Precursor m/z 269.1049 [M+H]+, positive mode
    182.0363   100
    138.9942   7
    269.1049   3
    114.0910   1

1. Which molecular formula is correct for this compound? C13H17ClN2O2
2. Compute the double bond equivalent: 6
3. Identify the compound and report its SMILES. O=C(NCCN1CCOCC1)c1ccc(Cl)cc1
4. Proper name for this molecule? moclobemide
5. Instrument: Orbitrap ID-X
6. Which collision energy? NCE 30%
